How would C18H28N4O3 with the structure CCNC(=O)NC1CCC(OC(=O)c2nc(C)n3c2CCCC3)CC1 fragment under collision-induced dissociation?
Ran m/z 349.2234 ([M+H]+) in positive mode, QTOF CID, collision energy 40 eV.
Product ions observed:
#1 181.0977;7 "C9H13N2O2+"
#2 169.1340;29 "C9H17N2O+"
#3 163.0870;100 "C9H11N2O+"
#4 98.0967;21 "C6H12N+"
#5 89.0712;12 "C3H9N2O+"
#6 81.0701;15 "C6H9+"
#7 79.0545;2 "C6H7+"
